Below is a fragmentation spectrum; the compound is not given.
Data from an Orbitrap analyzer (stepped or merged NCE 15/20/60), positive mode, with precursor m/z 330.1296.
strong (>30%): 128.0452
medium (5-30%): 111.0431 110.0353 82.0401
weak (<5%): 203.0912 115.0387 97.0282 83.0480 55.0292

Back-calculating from [M+H]+, 330.1296 - 1.0073 yields a neutral mass of 329.1223 Da.
Mass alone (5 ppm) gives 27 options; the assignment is C13H19N3O7, error +0.1 ppm, RDBE 6.
The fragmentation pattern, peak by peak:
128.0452 C4H6N3O2+, loss of C9H14O5
110.0353 C4H4N3O+, loss of C9H16O6
82.0401 C3H4N3+, loss of C10H16O7
Matched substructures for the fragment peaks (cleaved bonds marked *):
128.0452 *n1ccc(NO)nc1=O
110.0353 *Nc1ccn(*)c(=O)n1
Compound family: Nucleosides, nucleotides, and analogues / Pyrimidine nucleosides
These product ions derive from CC(C)C(=O)OCC1OC(n2ccc(NO)nc2=O)C(O)C1O, molecular formula C13H19N3O7.
